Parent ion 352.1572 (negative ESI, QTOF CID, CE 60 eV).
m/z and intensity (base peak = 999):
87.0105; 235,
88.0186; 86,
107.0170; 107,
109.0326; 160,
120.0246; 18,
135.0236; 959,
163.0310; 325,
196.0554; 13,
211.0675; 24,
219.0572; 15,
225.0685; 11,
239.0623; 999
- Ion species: [M-H]-
- Top-ranked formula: C19H20FN5O
- Functional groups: amide; tertiary amine; benzene ring; pyrrolidine; aryl fluoride
- Predicted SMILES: O=C(NC(CN1CCCC1)c1ccccc1)c1cc(F)cc2[nH]nnc12
